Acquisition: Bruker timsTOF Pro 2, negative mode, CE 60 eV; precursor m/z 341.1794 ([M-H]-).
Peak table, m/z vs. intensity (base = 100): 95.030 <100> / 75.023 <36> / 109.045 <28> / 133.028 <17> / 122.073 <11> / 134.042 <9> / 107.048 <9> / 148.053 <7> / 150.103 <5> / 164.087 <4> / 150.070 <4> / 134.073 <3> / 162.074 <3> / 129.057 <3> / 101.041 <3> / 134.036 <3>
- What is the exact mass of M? 342.1856
- Looking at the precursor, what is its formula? C19H22FN4O-
- MS2 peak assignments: 109.045 C7H6F-, 95.030 C6H4F-, 75.023 C6H3-
- Propose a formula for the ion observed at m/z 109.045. C7H6F-
- Name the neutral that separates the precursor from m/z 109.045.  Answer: C12H16N4O
- Deduce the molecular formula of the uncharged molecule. C19H23FN4O
- IHD? 10
- Substructures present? urea; benzene ring; pyrazole; aryl fluoride
- Annotation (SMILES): n1c(C2CCC2)cc(NC(=O)N(Cc2cccc(F)c2)C2CC2)n1C
